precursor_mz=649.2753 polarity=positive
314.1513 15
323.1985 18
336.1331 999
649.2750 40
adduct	[2M+Na]+
formula	C17H19N3O3
precursor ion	C34H38N6NaO6+
instrument	Bruker timsTOF Pro 2
collision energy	20 eV
ccs	257.8
